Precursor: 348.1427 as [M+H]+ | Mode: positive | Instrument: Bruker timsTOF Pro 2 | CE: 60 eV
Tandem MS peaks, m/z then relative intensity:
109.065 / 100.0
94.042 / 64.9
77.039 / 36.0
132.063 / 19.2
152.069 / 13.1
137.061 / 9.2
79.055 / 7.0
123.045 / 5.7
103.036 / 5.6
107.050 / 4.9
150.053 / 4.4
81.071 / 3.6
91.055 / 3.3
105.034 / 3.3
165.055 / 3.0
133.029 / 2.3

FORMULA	C16H20F3NO4
SMILES	COc1cccc(C(C(=O)O)N2CCC(OC)(C(F)(F)F)CC2)c1
